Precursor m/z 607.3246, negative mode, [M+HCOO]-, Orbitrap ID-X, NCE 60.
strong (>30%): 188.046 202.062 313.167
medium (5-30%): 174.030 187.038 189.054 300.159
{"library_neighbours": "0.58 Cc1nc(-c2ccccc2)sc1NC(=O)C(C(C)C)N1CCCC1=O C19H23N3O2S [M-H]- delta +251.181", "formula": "C31H42N6O4", "fragments": "313.167 C17H21N4O2-; 202.062 C10H8N3O2-; 188.046 C9H6N3O2-", "rdbe": "14", "class": "Organoheterocyclic compounds > Diazinanes > Piperazines", "name": "Tandutinib", "smiles": "COc1cc2c(N3CCN(C(=O)Nc4ccc(OC(C)C)cc4)CC3)ncnc2cc1OCCCN1CCCCC1"}
